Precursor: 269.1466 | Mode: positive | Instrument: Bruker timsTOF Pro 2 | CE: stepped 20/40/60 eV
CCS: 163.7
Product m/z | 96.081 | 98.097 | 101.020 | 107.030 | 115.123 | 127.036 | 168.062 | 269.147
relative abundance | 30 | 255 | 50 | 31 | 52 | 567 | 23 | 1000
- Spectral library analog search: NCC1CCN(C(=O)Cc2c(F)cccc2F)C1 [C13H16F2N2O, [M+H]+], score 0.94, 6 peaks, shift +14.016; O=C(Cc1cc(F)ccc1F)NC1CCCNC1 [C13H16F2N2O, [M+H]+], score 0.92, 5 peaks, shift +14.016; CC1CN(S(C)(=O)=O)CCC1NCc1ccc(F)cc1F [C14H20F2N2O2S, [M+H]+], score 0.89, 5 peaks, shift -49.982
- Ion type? [M+H]+
- Monoisotopic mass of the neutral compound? 268.1387
- Which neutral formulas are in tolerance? C14H18F2N2O (+2.3 ppm), C13H23ClF2O (-4.6 ppm), C7H15F3N8 (+8.0 ppm); 16 CHNOPSFCl formulas within 10 ppm
- Formula: C14H18F2N2O
- The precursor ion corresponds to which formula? C14H19F2N2O+
- Proposed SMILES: O=C(Cc1ccc(F)c(F)c1)NCC1CCCNC1
